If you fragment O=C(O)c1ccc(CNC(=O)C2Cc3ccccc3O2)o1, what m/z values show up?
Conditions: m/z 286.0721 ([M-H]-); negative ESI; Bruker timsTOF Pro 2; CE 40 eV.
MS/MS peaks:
MZ height
81.0216 0.050
94.0283 0.051
96.0448 0.432
107.0374 0.041
117.0354 0.098
119.0508 0.664
135.0325 0.040
136.0399 0.051
144.0448 0.242
162.0561 1.000
Collision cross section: 176.7
